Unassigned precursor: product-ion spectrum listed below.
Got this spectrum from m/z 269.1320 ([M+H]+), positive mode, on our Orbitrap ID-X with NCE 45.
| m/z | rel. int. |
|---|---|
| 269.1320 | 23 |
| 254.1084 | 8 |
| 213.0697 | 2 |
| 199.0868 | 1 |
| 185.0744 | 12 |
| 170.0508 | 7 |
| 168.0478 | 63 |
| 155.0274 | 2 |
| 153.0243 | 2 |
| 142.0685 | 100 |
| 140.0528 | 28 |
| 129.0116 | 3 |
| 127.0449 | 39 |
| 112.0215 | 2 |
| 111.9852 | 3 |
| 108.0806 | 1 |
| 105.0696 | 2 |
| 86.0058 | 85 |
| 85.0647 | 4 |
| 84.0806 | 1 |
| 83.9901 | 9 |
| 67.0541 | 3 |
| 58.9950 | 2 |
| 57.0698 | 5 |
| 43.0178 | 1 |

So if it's [M+H]+, the molecule itself is 269.1320 - 1.0073 = 268.1247 Da.
Entry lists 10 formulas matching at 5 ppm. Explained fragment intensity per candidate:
C13H20N2O2S +0.7 ppm, 100%
C12H22ClFO3 +2.1 ppm, 10%
C10H21FN2O3S -3.6 ppm, 63%
C8H21ClN6S +3.8 ppm, 61%
Of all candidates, C13H20N2O2S explains the product ions best (+0.7 ppm, RDBE 5).
Interpreting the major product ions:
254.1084 C12H18N2O2S+, loss of a methyl radical (CH3)
185.0744 C8H13N2OS+, loss of C5H8O
170.0508 C7H10N2OS+, loss of C6H11O
168.0478 C8H10NOS+, loss of C5H11NO
142.0685 C7H12NS+, loss of C6H9NO2
140.0528 C7H10NS+, loss of C6H11NO2
127.0449 C6H9NS+, loss of C7H12NO2
86.0058 C3H4NS+, loss of C10H17NO2
83.9901 C3H2NS+, loss of C10H19NO2
Pieces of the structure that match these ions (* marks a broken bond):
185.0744 *NC(=O)c1cnc(C(C)(C)C)s1
168.0478 *C(=O)c1cnc(C(C)(C)C)s1
142.0685 *c1cnc(C(C)(C)C)s1
140.0528 *c1cnc(C(C)(C)C)s1
This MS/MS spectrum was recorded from CC(C)(C)c1ncc(C(=O)NCC2CCCO2)s1, which has the formula C13H20N2O2S.
